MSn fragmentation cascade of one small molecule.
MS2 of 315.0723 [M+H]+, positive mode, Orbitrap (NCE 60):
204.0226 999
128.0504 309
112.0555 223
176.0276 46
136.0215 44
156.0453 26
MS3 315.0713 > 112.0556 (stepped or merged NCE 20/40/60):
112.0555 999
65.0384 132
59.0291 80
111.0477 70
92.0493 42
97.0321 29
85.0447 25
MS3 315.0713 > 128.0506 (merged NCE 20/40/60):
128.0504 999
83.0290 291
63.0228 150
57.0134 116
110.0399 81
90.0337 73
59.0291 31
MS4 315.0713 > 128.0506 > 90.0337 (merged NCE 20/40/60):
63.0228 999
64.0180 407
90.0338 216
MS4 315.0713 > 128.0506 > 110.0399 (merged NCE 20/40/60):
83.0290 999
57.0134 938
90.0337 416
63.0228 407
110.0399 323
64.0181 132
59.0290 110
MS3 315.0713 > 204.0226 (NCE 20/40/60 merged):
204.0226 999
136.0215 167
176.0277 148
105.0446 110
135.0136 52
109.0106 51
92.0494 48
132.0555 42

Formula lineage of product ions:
C15H12FN4OS+ -(C9H5N3OS)-> C6H7FN+
C15H12FN4OS+ -(C6H6FN)-> C9H6N3OS+
Top-ranked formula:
C15H11FN4OS
Tentative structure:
Cc1cc(C(=O)Nc2nc(-c3cccnc3)cs2)ncc1F
